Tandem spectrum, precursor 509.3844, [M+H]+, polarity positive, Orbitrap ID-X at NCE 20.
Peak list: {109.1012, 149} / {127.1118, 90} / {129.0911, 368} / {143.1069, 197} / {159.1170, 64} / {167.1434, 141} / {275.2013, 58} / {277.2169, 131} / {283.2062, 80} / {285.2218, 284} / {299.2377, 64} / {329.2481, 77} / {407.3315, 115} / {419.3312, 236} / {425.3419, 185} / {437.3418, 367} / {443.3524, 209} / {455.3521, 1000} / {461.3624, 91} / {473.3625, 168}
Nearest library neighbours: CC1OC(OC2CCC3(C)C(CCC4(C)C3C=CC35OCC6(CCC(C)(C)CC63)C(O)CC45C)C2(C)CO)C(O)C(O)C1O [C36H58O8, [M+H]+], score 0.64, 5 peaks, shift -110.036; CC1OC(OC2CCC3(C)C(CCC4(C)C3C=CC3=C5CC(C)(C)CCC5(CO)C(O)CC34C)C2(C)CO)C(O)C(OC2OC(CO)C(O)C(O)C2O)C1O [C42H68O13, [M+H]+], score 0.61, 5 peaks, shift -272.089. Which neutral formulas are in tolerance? C31H56OS2 (-0.3 ppm), C31H48N4O2 (-1.2 ppm), C30H52O6 (+1.4 ppm), C27H44N10 (+4.1 ppm), C23H49FN6O5 (+4.5 ppm); 29 CHNOPSFCl formulas within 5 ppm. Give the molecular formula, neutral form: C30H52O6. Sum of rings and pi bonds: 5. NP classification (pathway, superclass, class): Terpenoids / Triterpenoids. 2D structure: CC(C)(O)C(O)CCC(CO)C1CCC2(C)C3=C(CC(O)C12C)C1(C)CC(O)C(O)C(C)(C)C1CC3. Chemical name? Fasciculol C. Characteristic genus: Psilocybe.
